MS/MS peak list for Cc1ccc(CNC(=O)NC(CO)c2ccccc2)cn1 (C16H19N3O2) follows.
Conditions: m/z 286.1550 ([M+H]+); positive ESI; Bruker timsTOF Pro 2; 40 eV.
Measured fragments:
77.0389 | 4 = C6H5+ / 79.0546 | 4 = C6H7+ / 94.0658 | 4 = C6H8N+ / 103.0552 | 16 = C8H7+ / 106.0663 | 19 = C7H8N+ / 107.0736 | 23 = C7H9N+ / 121.0647 | 4 = C8H9O+ / 123.0921 | 5 = C7H11N2+ / 149.0720 | 100 = C8H9N2O+
CCS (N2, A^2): 169.9
